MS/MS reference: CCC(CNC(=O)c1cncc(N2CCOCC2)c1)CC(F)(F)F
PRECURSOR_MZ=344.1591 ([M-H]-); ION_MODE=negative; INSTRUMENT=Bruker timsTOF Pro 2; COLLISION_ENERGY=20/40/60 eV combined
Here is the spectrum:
<pre>
92.0518 ... 2
94.0665 ... 46 C6H8N-
114.0737 ... 100 C6H9FN-
163.0882 ... 6 C9H11N2O-
163.0907 ... 2
236.0848 ... 3
256.1443 ... 3
284.1385 ... 11 C14H17F3N3-
284.1433 ... 11 C16H18N3O2-
284.1466 ... 2
304.1460 ... 39
304.1555 ... 19
324.1550 ... 44 C16H20F2N3O2-
344.1540 ... 6
</pre>
CCS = 185.7
